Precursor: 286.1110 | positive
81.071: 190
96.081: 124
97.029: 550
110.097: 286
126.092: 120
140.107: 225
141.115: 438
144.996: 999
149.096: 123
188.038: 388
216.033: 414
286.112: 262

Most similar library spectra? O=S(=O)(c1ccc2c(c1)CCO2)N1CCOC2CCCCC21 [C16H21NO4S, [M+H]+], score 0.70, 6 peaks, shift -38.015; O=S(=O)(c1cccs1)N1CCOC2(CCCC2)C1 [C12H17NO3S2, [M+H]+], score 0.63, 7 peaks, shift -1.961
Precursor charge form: [M+H]+
Which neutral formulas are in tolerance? C13H19NO4S (+0.9 ppm), C10H17F2NO6 (+4.7 ppm), C11H18F3NO2S (+9.4 ppm); 28 CHNOPSFCl formulas within 10 ppm
Which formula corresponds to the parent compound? C13H19NO4S
Compound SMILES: Cc1ccc(S(=O)(=O)N2CCOCC2(C)C2CC2)o1
Structure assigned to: 3-cyclopropyl-3-methyl-4-[(5-methylfuran-2-yl)sulfonyl]morpholine
Instrument: Bruker timsTOF Pro 2
Energy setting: 20/40/60 eV combined
Collision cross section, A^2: 156.8
